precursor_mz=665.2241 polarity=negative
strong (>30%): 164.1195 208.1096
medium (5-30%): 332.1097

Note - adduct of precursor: [2M-H]-
Best-fit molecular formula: C13H20FN3O4S
What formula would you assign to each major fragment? 208.1096 C10H14N3O2-; 164.1195 C9H14N3-
Deduced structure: Cc1nc(C2CCCN(S(=O)(=O)CCCF)C2)[nH]c1C(=O)O
Which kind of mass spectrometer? Bruker timsTOF Pro 2
Which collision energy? 60 eV
CCS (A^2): 246.8
